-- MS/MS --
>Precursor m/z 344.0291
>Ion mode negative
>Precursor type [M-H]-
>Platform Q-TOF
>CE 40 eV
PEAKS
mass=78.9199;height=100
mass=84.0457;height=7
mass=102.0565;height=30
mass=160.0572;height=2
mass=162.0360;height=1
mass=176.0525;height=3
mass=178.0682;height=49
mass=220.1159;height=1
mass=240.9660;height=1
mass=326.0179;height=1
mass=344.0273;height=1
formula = C14H17BrFNO3
smiles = CC(Cc1ccc(F)c(Br)c1)C(=O)NCCCC(=O)O
